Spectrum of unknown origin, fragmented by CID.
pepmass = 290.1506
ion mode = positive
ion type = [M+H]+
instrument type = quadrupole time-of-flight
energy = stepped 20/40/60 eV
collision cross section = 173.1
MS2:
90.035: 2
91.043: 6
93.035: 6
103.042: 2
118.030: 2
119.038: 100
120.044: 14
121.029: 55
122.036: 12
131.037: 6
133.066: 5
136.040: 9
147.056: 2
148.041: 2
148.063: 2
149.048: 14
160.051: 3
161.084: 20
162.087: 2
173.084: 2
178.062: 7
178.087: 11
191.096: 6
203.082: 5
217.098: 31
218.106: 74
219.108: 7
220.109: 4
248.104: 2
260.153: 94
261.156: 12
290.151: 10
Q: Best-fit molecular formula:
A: C15H19N3O3
Q: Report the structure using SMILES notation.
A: CC(C)Oc1ccc(-c2nonc2NC(=O)C(C)C)cc1
